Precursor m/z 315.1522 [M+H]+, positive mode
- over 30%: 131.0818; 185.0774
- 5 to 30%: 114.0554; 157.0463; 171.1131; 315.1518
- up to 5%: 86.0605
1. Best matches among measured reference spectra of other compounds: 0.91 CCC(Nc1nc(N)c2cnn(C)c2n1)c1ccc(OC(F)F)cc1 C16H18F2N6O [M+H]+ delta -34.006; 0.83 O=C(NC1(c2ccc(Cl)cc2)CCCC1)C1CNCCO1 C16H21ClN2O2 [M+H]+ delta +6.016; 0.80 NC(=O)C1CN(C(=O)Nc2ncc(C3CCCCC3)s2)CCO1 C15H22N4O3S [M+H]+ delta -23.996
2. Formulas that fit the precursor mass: C16H24FO3P (+0.7 ppm), C15H20F2N2O3 (+2.3 ppm), C23H19F (-6.9 ppm); 38 CHNOPSFCl formulas within 10 ppm
3. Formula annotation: C15H20F2N2O3
4. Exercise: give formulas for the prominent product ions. 185.0774 C10H11F2O+; 157.0463 C8H7F2O+; 131.0818 C5H11N2O2+
5. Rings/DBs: 6
6. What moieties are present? urea, benzene ring
7. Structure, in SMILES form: CCC(NC(=O)N1CCCCO1)c1ccc(OC(F)F)cc1
8. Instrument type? Bruker timsTOF Pro 2
9. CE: 20 eV
10. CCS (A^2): 172.4
